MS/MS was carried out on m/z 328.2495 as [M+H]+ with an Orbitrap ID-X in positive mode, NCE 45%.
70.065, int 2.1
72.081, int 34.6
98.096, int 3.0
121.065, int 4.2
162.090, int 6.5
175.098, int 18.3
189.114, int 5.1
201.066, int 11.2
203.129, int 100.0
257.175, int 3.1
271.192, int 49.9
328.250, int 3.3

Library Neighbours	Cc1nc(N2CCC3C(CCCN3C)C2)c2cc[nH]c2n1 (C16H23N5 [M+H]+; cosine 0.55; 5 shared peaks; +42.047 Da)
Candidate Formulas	C19H29N5 (-0.2 ppm), C16H30FN5O (-3.7 ppm), C18H33NO4 (+3.9 ppm)
Formula	C19H29N5
Groups	tertiary amine, pyrimidine
Smiles	C1CN(C)CCN(c2ncnc3c2c(C)c(C)n3C2CCCC2)C1
